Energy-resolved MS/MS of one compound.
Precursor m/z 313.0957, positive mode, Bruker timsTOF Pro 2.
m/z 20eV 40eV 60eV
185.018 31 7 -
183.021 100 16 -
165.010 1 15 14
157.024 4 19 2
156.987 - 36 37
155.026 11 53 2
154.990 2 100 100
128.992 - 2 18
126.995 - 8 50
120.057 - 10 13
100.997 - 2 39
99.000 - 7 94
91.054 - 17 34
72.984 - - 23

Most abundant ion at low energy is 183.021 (C9H8ClO2+); at high energy it is 154.990 (C7H4ClO2+).
Q: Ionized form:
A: [M+H]+
Q: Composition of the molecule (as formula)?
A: C14H17ClN2O4
Q: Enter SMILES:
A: CCOc1cc(Cl)ccc1C(=O)N1CCC(O)(C(N)=O)C1
